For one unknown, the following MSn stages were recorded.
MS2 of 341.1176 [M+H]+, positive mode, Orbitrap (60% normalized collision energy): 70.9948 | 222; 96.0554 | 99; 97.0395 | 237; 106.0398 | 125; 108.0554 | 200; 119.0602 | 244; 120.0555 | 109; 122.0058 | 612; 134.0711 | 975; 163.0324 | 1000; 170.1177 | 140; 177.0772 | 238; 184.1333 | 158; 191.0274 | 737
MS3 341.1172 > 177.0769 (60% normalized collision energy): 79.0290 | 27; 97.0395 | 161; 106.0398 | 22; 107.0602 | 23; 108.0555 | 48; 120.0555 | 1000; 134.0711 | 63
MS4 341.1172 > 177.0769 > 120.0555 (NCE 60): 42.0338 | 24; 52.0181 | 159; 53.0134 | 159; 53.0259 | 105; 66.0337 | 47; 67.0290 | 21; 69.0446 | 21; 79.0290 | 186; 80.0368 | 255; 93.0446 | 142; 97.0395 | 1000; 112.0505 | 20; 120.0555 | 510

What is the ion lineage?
C16H17N6OS+ -(C8H8N2S)-> C8H9N4O+ -(C2H3NO)-> C6H6N3+
- Neutral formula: C16H16N6OS
- SMILES: Cc1nc(-n2cccc2)sc1C(=O)N1CC(Nc2ncccn2)C1
